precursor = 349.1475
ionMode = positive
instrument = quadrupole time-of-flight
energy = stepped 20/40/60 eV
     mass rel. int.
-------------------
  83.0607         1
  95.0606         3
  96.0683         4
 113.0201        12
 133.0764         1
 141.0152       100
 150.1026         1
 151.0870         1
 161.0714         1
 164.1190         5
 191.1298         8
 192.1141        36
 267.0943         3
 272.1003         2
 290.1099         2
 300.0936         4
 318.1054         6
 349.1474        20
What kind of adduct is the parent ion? [M+H]+
State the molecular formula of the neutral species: C17H18F2N4O2
Enter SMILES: CN1C(=O)CCC(NC(=O)c2c(F)cccc2F)C1c1ccnn1C
